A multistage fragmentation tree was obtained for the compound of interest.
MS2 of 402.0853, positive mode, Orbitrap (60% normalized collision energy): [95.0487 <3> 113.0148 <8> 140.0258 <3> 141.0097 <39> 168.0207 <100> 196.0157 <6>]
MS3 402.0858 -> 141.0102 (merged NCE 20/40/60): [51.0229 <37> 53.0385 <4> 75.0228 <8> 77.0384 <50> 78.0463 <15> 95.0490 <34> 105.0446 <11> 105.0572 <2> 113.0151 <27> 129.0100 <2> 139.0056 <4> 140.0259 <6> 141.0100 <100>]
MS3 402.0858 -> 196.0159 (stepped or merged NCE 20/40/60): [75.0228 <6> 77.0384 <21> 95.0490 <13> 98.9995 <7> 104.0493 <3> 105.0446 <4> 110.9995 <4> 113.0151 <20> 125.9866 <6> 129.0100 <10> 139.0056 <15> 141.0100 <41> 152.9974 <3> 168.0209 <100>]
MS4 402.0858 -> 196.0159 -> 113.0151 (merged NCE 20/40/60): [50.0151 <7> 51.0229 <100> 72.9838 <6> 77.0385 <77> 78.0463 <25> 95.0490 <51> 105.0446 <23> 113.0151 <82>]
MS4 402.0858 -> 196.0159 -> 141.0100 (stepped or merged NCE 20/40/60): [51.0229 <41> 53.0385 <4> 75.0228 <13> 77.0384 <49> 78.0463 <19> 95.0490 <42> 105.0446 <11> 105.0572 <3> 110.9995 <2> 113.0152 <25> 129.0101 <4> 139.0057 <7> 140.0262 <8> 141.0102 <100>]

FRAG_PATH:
C19H17ClN3O5+ -(C12H11N3O4)-> C7H6ClO+
C19H17ClN3O5+ -(C10H10N2O3)-> C9H7ClNO2+ -(C3HNO2)-> C6H6Cl+
C19H17ClN3O5+ -(C10H10N2O3)-> C9H7ClNO2+ -(C2HNO)-> C7H6ClO+
ADDUCT: [M+H]+
FORMULA: C19H16ClN3O5
SMILES: COc1ccc(-c2noc(CN3C(=O)COc4ccc(Cl)cc43)n2)c(OC)c1
